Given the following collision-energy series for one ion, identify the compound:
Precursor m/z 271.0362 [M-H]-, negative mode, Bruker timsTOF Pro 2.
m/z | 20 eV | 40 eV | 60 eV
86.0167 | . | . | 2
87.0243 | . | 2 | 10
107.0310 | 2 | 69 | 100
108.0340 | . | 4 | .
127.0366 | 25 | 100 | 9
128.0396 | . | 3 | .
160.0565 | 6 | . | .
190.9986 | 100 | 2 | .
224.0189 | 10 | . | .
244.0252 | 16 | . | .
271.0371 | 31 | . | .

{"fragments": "244.0252 C10H8F2NO2S-, 190.9986 C7H5F2O2S-, 127.0366 C7H5F2-", "formula": "C11H10F2N2O2S", "smiles": "Cc1cc(S(=O)(=O)NC2(C#N)CC2)c(F)cc1F"}
